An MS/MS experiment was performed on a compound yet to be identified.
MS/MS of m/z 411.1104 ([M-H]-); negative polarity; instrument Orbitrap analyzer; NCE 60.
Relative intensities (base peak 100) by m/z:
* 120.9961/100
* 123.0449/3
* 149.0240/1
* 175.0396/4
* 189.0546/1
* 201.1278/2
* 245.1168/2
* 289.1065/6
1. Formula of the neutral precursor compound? C19H24O8S
2. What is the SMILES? CC1CCCC(SCC(O)C(=O)O)CC(=O)c2c(O)cc(O)cc2CC(=O)O1
3. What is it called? Sumalarin C
